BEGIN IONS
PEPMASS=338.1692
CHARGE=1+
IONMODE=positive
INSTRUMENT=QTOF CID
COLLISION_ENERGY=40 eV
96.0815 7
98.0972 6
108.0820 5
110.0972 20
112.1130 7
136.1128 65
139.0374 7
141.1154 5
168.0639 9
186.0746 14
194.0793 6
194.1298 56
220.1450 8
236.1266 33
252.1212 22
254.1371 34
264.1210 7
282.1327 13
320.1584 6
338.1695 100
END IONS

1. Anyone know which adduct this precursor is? [M+H]+
2. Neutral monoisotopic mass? 337.1613
3. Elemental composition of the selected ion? C14H23F3N3O3+
4. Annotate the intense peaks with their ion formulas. 254.1371 C11H19F3NO2+, 252.1212 C11H17F3NO2+, 236.1266 C11H17F3NO+, 186.0746 C6H11F3NO2+, 110.0972 C7H12N+
5. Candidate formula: C14H22F3N3O3
6. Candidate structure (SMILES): Cc1noc(C2(C)CCN(CC(O)COCC(F)(F)F)CC2)n1
